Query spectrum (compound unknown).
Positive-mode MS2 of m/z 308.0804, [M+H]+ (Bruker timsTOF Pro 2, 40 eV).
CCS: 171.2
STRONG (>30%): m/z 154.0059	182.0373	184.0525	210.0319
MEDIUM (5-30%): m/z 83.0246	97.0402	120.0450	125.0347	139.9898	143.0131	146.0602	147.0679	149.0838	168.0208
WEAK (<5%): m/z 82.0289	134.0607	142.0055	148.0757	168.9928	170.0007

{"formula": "C14H14ClN3O3", "groups": "amide; benzene ring; aryl chloride", "smiles": "Cc1nnc(CC(=O)N2CC(C)Oc3c(Cl)cccc32)o1"}
